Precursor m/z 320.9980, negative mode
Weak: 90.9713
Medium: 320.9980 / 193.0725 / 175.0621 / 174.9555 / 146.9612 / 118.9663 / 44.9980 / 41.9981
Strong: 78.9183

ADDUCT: [M-H]-
FORMULA: C12H11BrN4O2
DIAGNOSTIC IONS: 78.9183 = bromide; 41.9981 = cyanate
SMILES: O=C(NC1CN(c2cnccn2)C1)c1ccc(Br)o1
NAME: 5-bromo-N-[1-(pyrazin-2-yl)azetidin-3-yl]furan-2-carboxamide
INSTRUMENT: Orbitrap ID-X, MSn scans merged into one pseudo-MS2
COLLISION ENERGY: stepped or merged NCE 20/30/40/60
